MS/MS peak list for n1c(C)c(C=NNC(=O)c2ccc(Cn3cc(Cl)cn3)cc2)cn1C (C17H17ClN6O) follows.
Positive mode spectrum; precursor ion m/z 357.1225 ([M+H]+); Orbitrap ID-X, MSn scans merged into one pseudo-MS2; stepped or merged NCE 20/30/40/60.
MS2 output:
'65.0385','25'
'77.0385','21' "C6H5+"
'79.0541','17' "C6H7+"
'89.0385','28' "C7H5+"
'91.0541','34' "C7H7+"
'105.0334','28' "C7H5O+"
'106.0650','100' "C7H8N+"
'119.0491','29' "C8H7O+"
'122.0711','31' "C6H8N3+"
'191.0370','31' "C10H8ClN2+"
'219.0320','48' "C11H8ClN2O+"
'255.1239','32' "C14H15N4O+"
